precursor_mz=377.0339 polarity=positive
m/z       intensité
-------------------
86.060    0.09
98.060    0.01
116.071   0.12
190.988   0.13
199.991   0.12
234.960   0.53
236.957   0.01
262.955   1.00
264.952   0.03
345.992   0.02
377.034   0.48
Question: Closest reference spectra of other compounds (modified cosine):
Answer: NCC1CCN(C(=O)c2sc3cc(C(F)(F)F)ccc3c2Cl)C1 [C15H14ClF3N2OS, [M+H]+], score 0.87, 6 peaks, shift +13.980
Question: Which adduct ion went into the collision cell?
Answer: [M+H]+
Question: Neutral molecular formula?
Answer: C15H12ClF3N2O2S
Question: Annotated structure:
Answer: CNC(=O)C1CN(C(=O)c2sc3cc(C(F)(F)F)ccc3c2Cl)C1
Question: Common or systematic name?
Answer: 1-[3-chloro-6-(trifluoromethyl)-1-benzothiophene-2-carbonyl]-N-methylazetidine-3-carboxamide
Question: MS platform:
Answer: Bruker timsTOF Pro 2
Question: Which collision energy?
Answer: stepped 20/40/60 eV
Question: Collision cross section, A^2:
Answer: 180.6
